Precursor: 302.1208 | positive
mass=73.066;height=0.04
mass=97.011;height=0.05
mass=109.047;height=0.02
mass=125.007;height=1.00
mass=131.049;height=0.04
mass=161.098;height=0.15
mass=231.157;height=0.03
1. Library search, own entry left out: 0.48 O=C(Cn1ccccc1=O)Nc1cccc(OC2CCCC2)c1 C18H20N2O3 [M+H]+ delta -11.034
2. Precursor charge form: [M+H]+
3. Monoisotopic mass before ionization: 301.1136
4. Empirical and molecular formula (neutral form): C17H19NO2S
5. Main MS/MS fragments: 131.049 C9H7O+; 125.007 C6H5OS+; 97.011 C5H5S+
6. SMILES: COc1ccc(C(NC(=O)c2ccc(C)s2)C2CC2)cc1
7. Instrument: Bruker timsTOF Pro 2
8. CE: 20/40/60 eV combined
9. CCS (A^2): 172.8
